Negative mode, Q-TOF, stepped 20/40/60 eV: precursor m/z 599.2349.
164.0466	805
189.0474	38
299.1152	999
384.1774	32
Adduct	[2M-H]-
Neutral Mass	300.1222
Formula	C15H16N4O3
Precursor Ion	C30H31N8O6-
Fragments	299.1152 C15H15N4O3-; 164.0466 C7H6N3O2-
Smiles	C1(=O)CC(C(=O)Nc2cn[nH]c2)CN1c1ccc(OC)cc1
Name	1-(4-methoxyphenyl)-5-oxo-N-(1H-pyrazol-4-yl)pyrrolidine-3-carboxamide
